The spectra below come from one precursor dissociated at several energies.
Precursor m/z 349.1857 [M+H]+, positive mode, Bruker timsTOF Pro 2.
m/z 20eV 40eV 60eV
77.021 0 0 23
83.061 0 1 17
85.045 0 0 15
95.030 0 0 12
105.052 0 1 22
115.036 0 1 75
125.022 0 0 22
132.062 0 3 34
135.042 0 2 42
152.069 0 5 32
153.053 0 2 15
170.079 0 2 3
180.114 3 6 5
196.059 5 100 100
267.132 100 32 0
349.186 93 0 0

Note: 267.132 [C11H18F3N2O2+] is the top peak at low CE, replaced by 196.059 [C7H9F3NO2+] once the energy is high.
1. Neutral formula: C15H23F3N4O2
2. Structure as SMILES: C(=O)(NCC(C)Cn1ccnc1C)N1CCC(O)(C(F)(F)F)CC1
3. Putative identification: 4-hydroxy-N-[2-methyl-3-(2-methyl-1H-imidazol-1-yl)propyl]-4-(trifluoromethyl)piperidine-1-carboxamide
